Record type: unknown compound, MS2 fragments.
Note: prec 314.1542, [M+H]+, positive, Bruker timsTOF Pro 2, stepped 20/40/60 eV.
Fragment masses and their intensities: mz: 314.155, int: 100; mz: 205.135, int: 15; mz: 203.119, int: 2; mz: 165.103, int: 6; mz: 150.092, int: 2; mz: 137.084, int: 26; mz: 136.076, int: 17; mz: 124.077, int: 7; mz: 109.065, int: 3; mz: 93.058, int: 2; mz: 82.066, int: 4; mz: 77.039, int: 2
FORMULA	C14H23N3O3S
SMILES	CCNS(=O)(=O)C1CCN(Cc2cc(OC)cc(C)n2)C1
